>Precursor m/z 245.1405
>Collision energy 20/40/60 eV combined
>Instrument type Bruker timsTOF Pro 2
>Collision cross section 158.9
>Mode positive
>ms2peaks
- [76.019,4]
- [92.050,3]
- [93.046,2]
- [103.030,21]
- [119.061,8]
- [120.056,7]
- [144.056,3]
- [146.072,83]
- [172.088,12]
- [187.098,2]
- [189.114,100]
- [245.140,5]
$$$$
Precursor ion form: [M+H]+
Which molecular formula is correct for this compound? C13H16N4O
Connectivity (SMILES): O=C(CC)N1CCN(c2cccc(C#N)n2)CC1
